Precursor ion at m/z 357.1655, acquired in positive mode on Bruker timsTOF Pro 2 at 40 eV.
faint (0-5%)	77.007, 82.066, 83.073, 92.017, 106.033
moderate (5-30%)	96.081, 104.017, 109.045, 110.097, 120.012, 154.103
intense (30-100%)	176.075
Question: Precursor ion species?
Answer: [M+H]+
Question: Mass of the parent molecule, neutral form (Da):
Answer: 356.1570
Question: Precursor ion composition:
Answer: C17H26FN2O3S+
Question: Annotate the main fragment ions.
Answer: 176.075 C7H14NO2S+; 154.103 C9H13FN+; 120.012 C3H6NO2S+; 110.097 C7H12N+; 109.045 C7H6F+; 104.017 C3H6NOS+; 96.081 C6H10N+
Question: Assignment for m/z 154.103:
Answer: C9H13FN+
Question: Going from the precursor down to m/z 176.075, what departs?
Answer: C10H12FNO
Question: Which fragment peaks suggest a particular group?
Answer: 109.045 = fluorobenzyl
Question: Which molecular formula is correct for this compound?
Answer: C17H25FN2O3S
Question: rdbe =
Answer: 6
Question: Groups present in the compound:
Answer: amide; tertiary amine; benzene ring; aryl fluoride
Question: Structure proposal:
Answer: CCN(Cc1cccc(F)c1)C(=O)CN1CCS(=O)(=O)CC1(C)C
